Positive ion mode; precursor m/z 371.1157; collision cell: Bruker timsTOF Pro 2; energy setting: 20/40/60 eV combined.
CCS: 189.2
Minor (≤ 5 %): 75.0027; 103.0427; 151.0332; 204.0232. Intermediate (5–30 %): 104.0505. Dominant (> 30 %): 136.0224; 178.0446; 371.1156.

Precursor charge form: [M+H]+
Monoisotopic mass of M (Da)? 370.1075
Formulas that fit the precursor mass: C16H17F3N4OS (+2.4 ppm), C11H20F2N6O2S2 (+7.3 ppm), C23H15FN2O2 (-9.0 ppm); 127 CHNOPSFCl formulas within 10 ppm
Write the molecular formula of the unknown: C16H17F3N4OS
Precursor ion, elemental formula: C16H18F3N4OS+
Structure, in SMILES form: n1sc(NC(=O)NC2CCCC(C(F)(F)F)C2)nc1-c1ccccc1
